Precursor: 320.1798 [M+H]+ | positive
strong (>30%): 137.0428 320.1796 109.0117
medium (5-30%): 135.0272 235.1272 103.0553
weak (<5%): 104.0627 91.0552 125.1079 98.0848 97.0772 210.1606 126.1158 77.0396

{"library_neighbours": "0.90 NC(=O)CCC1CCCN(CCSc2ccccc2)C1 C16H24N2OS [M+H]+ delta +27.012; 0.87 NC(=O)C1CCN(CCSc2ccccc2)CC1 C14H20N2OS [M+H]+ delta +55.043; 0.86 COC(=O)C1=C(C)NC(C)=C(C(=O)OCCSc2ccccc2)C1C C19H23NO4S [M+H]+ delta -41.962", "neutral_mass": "319.1718", "formula": "C17H25N3OS", "fragments": "137.0428 C8H9S+, 135.0272 C8H7S+, 109.0117 C6H5S+", "smiles": "O=C(CN1CCN(CCSc2ccccc2)CC1)NC1CC1", "instrument": "Bruker timsTOF Pro 2", "collision_energy": "stepped 20/40/60 eV", "ccs": "177.3"}
